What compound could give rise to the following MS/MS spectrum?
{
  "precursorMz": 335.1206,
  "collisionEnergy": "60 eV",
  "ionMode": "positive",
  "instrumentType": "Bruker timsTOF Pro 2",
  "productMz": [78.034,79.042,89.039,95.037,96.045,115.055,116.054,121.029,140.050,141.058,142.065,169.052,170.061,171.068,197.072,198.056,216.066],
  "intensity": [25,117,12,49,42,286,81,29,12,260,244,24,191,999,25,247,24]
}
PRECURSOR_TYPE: [M+H]+
So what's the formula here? C17H16F2N2O3
Compound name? {4,4-difluoro-1-[4-(pyridin-3-yloxy)benzoyl]pyrrolidin-2-yl}methanol
Proposed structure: O=C(c1ccc(Oc2cccnc2)cc1)N1CC(F)(F)CC1CO
